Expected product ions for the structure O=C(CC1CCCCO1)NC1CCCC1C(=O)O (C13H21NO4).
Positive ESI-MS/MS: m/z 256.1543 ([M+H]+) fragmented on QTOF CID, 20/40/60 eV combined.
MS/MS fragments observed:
s [>30%]: 85.0650 [C5H9O+], 95.0495 [C6H7O+], 112.0761 [C6H10NO+], 238.1448 [C13H20NO3+]
m [5-30%]: 81.0700 [C6H9+], 127.0760 [C7H11O2+], 130.0867 [C6H12NO2+], 144.1022 [C7H14NO2+], 256.1547 [C13H22NO4+]
w [<5%]: 79.0542 [C6H7+], 84.0808 [C5H10N+]
